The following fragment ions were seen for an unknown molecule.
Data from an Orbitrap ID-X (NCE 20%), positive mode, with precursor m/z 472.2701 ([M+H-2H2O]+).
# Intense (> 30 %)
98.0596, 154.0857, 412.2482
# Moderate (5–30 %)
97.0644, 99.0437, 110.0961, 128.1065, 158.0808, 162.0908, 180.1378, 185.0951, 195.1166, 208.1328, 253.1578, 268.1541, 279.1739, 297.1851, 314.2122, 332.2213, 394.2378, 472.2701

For [M+H-2H2O]+ the neutral molecule weighs 472.2701 + 35.0139 = 507.2840.
72 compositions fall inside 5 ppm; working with C27H41NO8 (+1.5 ppm; RDBE 8).
Annotated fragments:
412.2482 C25H34NO4+, loss of acetic acid (C2H4O2)
394.2378 C25H32NO3+, loss of C2H6O3
154.0857 C8H12NO2+, loss of C19H26O4
128.1065 C7H14NO+, loss of C20H24O5
98.0596 C5H8NO+, loss of C22H30O5
Substructures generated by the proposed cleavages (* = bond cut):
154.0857 *C(=O)NC1CC(C)C(*)OC1C
128.1065 *NC1CC(C)C(*)OC1C
98.0596 *NC(=O)C=CC(*)C
Chemical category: Fatty Acyls
Occurrence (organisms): Burkholderia thailandensis
Answer: C27H41NO8, C(=O)(C=CC(C)OC(C)=O)NC1CC(C)C(CC=C(C)C=CC2OC(C)(O)CC3(CO3)C2O)OC1C
